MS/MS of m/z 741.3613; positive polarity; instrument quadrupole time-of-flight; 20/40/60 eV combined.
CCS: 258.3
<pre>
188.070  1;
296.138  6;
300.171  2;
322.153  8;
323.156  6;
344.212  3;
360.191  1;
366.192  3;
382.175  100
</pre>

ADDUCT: [2M+Na]+
NEUTRAL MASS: 359.1845
FORMULA: C19H25N3O4
GROUPS: carboxylic acid, amide, lactam, tertiary amine, benzene ring, piperazine
SMILES: CC(CC(=O)O)N1CCN(C(=O)CN2C(=O)CCc3ccccc32)CC1
